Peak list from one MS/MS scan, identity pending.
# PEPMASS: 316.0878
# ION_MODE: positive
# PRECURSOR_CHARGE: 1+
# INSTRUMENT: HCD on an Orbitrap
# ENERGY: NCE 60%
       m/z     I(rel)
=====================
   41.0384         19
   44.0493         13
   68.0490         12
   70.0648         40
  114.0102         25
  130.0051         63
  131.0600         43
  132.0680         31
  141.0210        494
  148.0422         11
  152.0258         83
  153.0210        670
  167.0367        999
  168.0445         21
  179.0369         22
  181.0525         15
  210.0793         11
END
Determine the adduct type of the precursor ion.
[M+H]+
Q: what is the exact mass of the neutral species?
315.0808
Determine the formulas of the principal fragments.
167.0367 C8H8ClN2+; 153.0210 C7H6ClN2+; 152.0258 C8H7ClN+; 141.0210 C6H6ClN2+; 132.0680 C8H8N2+; 131.0600 C8H7N2+; 70.0648 C4H8N+
MolecularFormula:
C13H18ClN3O2S
Connectivity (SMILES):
CN(CC1CN(c2ccc(Cl)cn2)C1)S(=O)(=O)C1CC1
